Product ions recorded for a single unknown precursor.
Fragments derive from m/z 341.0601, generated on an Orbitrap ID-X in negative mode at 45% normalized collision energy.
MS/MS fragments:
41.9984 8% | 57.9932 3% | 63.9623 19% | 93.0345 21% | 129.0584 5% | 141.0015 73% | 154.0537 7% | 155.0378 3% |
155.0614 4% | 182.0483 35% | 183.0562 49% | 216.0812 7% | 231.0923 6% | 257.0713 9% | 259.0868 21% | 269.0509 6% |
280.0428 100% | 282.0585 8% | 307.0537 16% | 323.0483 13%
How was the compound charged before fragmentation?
[M-H]-
Formula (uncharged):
C17H14N2O4S
Write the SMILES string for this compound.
C(=CC#Cc1cccc(NS(=O)(=O)c2ccccc2)c1)C(=O)NO
Proper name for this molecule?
oxamflatin
